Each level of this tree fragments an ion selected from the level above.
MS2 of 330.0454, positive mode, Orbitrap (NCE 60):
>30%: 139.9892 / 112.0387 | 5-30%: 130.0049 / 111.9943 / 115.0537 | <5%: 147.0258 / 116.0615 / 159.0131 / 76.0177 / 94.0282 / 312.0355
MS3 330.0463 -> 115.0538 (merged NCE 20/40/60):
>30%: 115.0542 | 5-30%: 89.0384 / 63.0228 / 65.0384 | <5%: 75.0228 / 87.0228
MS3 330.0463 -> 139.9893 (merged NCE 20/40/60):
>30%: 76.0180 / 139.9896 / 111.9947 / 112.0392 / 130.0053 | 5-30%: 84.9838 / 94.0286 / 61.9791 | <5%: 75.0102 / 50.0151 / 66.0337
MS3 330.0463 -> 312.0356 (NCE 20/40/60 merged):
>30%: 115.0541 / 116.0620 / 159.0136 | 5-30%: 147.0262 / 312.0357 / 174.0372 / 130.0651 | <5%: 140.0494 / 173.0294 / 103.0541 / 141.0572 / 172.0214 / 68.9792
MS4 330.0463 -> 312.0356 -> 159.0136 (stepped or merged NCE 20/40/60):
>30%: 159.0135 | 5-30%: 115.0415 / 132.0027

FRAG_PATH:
C16H13ClN3OS+ -(C10H10N2S)-> C6H3ClNO+
C16H13ClN3OS+ -(H2O)-> C16H11ClN3S+ -(C7H6ClN2)-> C9H5NS+
Q: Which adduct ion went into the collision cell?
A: [M+H]+
Q: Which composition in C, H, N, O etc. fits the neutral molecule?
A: C16H12ClN3OS
Q: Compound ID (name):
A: 2-chloro-N-(5-methyl-4-phenyl-1,3-thiazol-2-yl)pyridine-3-carboxamide
Q: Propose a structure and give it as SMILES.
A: Cc1sc(NC(=O)c2cccnc2Cl)nc1-c1ccccc1
